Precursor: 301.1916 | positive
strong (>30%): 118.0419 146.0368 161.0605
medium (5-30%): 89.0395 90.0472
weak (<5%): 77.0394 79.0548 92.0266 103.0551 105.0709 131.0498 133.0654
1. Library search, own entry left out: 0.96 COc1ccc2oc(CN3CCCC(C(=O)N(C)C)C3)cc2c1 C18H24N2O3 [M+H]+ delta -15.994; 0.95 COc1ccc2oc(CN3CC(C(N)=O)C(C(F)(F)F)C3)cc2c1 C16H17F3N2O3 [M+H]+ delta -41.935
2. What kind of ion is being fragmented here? [M+H]+
3. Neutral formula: C18H24N2O2
4. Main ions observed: 161.0605 C10H9O2+, 146.0368 C9H6O2+, 118.0419 C8H6O+, 90.0472 C7H6+, 89.0395 C7H5+
5. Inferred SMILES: COc1ccc2oc(CNCC3CCN(C4CC4)C3)cc2c1
6. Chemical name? [(1-cyclopropylpyrrolidin-3-yl)methyl][(5-methoxy-1-benzofuran-2-yl)methyl]amine
7. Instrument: Bruker timsTOF Pro 2
8. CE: 60 eV
9. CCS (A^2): 170.7
